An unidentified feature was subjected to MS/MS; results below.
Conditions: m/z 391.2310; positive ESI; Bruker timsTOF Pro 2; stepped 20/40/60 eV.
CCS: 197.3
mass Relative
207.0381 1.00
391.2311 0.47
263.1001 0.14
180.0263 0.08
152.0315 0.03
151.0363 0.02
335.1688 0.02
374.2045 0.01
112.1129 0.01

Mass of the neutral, [M+H]+ basis: 391.2310 - 1.0073 = 390.2237 Da
Taking C21H28F2N4O from the 52 candidates at 10 ppm (+1.6 ppm error, RDBE 9).
Assigned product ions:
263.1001 C14H13F2N2O+, loss of C7H16N2
207.0381 C10H5F2N2O+, loss of C11H24N2
Observed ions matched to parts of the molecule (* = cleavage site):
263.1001 *C(=O)c1cn(C(C)(C)C)nc1-c1ccc(F)cc1F
207.0381 *C(=O)c1cn(*)nc1-c1ccc(F)cc1F
We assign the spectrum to 1-{1-[1-tert-butyl-3-(2,4-difluorophenyl)-1H-pyrazole-4-carbonyl]piperidin-3-yl}ethan-1-amine, formula C21H28F2N4O, SMILES CC(N)C1CCCN(C(=O)c2cn(C(C)(C)C)nc2-c2ccc(F)cc2F)C1.
